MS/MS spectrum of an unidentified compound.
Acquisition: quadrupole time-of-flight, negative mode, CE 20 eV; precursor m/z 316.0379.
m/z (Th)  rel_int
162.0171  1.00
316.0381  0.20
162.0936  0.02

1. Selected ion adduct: [M-H]-
2. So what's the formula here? C12H10F3N3O2S
3. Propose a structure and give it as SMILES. CC(=O)Nc1nc(Cn2cccc(C(F)(F)F)c2=O)cs1
